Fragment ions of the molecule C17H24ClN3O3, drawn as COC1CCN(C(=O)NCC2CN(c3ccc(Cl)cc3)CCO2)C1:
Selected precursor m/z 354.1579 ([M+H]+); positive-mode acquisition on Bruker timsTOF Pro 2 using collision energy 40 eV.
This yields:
- 0-5%: 70.0293 [C3H4NO+] 180.0581 [C10H11ClN+]
- 5-30%: 70.0658 [C4H8N+] 85.0655 [C5H9O+] 99.0449 [C5H7O2+] 102.0920 [C5H12NO+] 128.0710 [C6H10NO2+] 138.0113 [C7H5ClN+] 140.0266 [C7H7ClN+] 154.0422 [C8H9ClN+] 166.0419 [C9H9ClN+] 168.0578 [C9H11ClN+] 184.0523 [C9H11ClNO+] 192.0577 [C11H11ClN+] 210.0687 [C11H13ClNO+]
- 30-100%: 100.0399 [C4H6NO2+] 208.0527 [C11H11ClNO+] 253.0742 [C12H14ClN2O2+]
CCS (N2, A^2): 182.2
